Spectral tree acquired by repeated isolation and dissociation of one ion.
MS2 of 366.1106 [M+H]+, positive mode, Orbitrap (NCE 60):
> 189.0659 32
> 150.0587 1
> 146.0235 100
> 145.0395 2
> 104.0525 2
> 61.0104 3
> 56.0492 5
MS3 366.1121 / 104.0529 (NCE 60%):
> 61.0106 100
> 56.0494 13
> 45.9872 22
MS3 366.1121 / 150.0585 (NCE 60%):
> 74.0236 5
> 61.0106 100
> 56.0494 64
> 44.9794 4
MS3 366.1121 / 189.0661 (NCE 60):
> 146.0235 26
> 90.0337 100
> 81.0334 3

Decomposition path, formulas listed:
C16H20N3O5S+, minus C12H10N2O5 gives C4H10NS+
C16H20N3O5S+, minus C11H8N2O3 gives C5H12NO2S+
C16H20N3O5S+, minus C6H11NO3S gives C10H9N2O2+
So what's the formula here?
C16H19N3O5S
Output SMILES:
CSCCC(NC(=O)C(C)n1c(=O)[nH]c2ccccc2c1=O)C(=O)O
Which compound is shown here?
EiM07-17664
